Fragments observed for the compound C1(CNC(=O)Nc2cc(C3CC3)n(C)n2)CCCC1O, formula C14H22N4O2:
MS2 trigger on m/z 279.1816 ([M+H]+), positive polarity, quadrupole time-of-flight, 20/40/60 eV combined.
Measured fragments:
{"x": [79.0543,80.0494,81.0699,98.0967,116.1075,136.0511,138.1032,164.0825,181.1093,193.1093,261.1717,279.1821], "rel_int": [8,5,17,13,15,8,52,100,25,10,16,27], "ann": ["C6H7+","C5H6N+","C6H9+","C6H12N+","C6H14NO+","C6H6N3O+","C7H12N3+","C8H10N3O+","C8H13N4O+","C9H13N4O+","C14H21N4O+","C14H23N4O2+"]}
Ion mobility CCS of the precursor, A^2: 170.8
